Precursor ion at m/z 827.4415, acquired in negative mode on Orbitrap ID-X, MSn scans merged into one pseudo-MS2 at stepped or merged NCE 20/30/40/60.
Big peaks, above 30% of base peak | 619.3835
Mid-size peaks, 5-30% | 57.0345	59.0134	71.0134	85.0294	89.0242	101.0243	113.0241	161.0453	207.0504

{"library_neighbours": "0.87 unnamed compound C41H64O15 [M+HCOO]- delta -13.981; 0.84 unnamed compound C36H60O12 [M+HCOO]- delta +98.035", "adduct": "[M+HCOO]-", "neutral_mass": "782.4453", "formula": "C41H66O14", "np_class": "Terpenoids / Triterpenoids / Oleanane triterpenoids", "groups": "ester; alcohol; glycoside", "smiles": "CC1(C)CCC2(C(=O)OC3OC(CO)C(O)C(O)C3O)CCC3(C)C(=CCC4C5(C)CC(O)C(OC6OCC(O)C(O)C6O)C(C)(CO)C5CCC43C)C2C1", "name": "3-Ara-28-Glc-Bayogenin", "main_genus": "Medicago"}
